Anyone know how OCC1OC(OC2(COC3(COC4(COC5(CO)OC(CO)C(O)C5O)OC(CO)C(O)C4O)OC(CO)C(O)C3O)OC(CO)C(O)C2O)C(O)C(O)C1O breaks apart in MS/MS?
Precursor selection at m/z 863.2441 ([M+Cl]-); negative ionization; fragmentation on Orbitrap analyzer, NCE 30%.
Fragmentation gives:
89.0240: I = 196 "C3H5O3-"
101.0241: I = 222 "C4H5O3-"
161.0453: I = 235 "C6H9O5-"
179.0558: I = 1000 "C6H11O6-"
323.0981: I = 267 "C12H19O10-"
341.1090: I = 181 "C12H21O11-"
485.1522: I = 225
647.2074: I = 196
